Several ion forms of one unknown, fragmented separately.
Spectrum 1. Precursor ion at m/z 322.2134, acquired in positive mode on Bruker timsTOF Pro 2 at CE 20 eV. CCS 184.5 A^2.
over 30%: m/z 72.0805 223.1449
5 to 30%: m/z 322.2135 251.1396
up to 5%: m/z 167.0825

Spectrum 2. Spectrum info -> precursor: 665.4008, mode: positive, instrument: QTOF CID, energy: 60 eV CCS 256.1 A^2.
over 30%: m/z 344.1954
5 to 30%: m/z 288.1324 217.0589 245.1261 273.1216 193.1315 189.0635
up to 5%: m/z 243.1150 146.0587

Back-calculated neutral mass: 321.2061 from 322.2134 as [M+H]+, 321.2058 from 665.4008 as [2M+Na]+.
formula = C17H27N3O3
fragments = from the [2M+Na]+ precursor, 344.1954 C17H27N3NaO3+, 288.1324 C13H19N3NaO3+, 273.1216 C13H18N2NaO3+, 245.1261 C12H18N2NaO2+, 217.0589 C9H10N2NaO3+
smiles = CCC(C)c1cc(C(=O)NC(C(=O)N2CCCC2)C(C)C)on1
